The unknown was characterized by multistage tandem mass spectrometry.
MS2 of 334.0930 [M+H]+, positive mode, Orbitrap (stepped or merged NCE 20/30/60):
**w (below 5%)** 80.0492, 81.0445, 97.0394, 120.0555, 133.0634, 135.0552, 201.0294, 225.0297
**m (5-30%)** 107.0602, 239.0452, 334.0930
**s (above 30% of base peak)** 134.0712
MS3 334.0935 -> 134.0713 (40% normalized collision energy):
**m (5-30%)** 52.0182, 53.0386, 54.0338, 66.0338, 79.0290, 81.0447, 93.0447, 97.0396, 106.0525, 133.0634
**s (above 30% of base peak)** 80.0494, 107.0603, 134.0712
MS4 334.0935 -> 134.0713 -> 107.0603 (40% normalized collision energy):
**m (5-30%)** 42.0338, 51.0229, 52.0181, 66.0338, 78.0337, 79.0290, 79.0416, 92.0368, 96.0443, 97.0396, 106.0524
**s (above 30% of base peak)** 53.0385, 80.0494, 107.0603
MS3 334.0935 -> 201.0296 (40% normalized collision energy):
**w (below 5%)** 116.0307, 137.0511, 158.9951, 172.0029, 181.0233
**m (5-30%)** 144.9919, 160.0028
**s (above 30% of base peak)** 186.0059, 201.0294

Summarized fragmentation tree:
C15H14F2N5S+ -(C8H6F2N2S)-> C7H8N3+ -(CHN)-> C6H7N2+
C15H14F2N5S+ -(C7H7N3)-> C8H7F2N2S+
Formula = C15H13F2N5S
Smiles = CN(c1nc2c(F)cc(F)cc2s1)C1CN(c2cnccn2)C1
